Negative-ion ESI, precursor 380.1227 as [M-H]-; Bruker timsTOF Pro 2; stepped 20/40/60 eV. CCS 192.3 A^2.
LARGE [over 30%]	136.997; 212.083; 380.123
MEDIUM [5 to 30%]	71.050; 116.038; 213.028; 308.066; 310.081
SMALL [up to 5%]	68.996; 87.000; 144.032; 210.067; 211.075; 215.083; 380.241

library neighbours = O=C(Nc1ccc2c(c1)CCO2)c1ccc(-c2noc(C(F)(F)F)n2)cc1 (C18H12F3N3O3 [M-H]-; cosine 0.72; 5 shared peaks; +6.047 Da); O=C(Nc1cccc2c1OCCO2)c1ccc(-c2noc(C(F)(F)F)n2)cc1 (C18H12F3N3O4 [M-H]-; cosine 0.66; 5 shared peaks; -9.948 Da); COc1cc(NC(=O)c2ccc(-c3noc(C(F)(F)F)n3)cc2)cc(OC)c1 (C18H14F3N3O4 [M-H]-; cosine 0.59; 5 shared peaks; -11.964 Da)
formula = C18H18F3N3O3
fragments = 310.081 C14H11F3N3O2-; 308.066 C14H9F3N3O2-; 213.028 C9H4F3N2O-; 212.083 C12H10N3O-; 136.997 C3F3N2O-; 116.038 C7H4N2-; 71.050 C4H7O-
smiles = CC1(C)C(NC(=O)c2ccc(-c3noc(C(F)(F)F)n3)cc2)C2CCOC21
